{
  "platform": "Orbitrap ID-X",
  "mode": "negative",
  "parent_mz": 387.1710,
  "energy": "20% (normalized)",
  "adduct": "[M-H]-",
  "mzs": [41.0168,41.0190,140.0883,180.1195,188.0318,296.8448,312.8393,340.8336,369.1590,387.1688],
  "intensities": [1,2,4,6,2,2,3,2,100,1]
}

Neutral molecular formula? C17H24BF3N2O4
Putative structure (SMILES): CC(C)CC(NC(=O)C(C)(C)NC(=O)c1ccccc1C(F)(F)F)B(O)O
